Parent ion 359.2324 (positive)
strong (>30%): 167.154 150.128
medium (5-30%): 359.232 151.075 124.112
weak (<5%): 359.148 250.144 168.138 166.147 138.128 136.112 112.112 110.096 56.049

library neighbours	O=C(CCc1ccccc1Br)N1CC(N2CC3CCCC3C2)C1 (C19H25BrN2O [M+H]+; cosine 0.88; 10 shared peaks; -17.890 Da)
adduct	[M+H]+
formula	C21H30N2O3
precursor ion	C21H31N2O3+
fragments	167.154 C10H19N2+, 151.075 C9H11O2+, 150.128 C10H16N+
groups	amide; methoxy; tertiary amine; benzene ring; pyrrolidine
smiles	COc1ccc(CCC(=O)N2CC(N3CC4CCCC4C3)C2)c(OC)c1
instrument	Orbitrap ID-X
collision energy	30% (normalized)
